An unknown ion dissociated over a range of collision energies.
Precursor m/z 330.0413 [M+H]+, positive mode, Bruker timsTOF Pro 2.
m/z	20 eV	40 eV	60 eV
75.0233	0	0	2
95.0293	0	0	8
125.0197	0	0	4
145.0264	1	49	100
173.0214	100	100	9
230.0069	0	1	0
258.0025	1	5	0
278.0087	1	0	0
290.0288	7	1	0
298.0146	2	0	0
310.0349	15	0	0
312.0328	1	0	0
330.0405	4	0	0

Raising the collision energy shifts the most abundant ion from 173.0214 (C8H4F3O+) to 145.0264 (C7H4F3+).
Q: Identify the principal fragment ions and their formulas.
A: 310.0349 C14H10F2NO3S+, 173.0214 C8H4F3O+, 145.0264 C7H4F3+
Q: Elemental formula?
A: C14H10F3NO3S
Q: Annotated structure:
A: COC(=O)c1csc(NC(=O)c2ccccc2C(F)(F)F)c1
